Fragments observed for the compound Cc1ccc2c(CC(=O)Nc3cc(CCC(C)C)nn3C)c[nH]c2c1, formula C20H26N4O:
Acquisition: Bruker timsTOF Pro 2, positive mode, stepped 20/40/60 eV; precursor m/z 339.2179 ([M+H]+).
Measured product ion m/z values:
peakList = [(98.072,4,"C4H8N3+"),(124.051,15,"C5H6N3O+"),(136.051,4,"C6H6N3O+"),(137.059,4,"C6H7N3O+"),(144.082,13,"C10H10N+"),(168.150,11,"C9H18N3+"),(194.129,100,"C10H16N3O+"),(339.218,47,"C20H27N4O+")]
CCS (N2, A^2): 192.0
